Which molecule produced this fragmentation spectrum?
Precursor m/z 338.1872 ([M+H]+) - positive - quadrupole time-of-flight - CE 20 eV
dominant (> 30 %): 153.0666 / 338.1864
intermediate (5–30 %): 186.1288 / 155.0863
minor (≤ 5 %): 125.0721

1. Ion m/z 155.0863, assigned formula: C12H11+
2. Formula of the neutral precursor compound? C20H23N3O2
3. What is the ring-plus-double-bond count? 11
4. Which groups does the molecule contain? amide; benzene ring
5. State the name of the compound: N-methyl-4-(3-methyl-1,2,4-oxadiazol-5-yl)-N-[2-(naphthalen-1-yl)ethyl]butanamide
6. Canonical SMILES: c1cccc2cccc(CCN(C)C(=O)CCCc3nc(C)no3)c12
